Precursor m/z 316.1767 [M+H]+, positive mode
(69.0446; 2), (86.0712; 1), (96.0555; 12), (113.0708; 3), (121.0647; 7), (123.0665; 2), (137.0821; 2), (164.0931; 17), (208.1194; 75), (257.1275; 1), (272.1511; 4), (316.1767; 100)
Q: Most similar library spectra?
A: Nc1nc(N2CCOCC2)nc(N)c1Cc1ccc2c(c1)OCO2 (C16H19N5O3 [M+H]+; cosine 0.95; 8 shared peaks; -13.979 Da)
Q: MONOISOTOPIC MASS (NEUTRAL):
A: 315.1695
Q: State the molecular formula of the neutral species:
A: C16H21N5O2
Q: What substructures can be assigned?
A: methoxy, benzene ring, morpholine, pyrimidine
Q: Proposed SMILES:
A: COc1ccc(Cc2c(N)nc(N3CCOCC3)nc2N)cc1
Q: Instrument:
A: Orbitrap ID-X
Q: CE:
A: merged NCE 20/45/60
